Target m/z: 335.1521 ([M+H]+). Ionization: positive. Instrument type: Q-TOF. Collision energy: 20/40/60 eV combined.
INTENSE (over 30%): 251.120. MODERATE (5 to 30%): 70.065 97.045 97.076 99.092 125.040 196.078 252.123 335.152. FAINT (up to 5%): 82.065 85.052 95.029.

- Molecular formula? C16H19FN4O3
- Substructures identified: amide; tertiary amine; benzene ring; piperazine; aryl fluoride
- Any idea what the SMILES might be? Cc1nc(CN2CCN(C(=O)COc3ccccc3F)CC2)no1
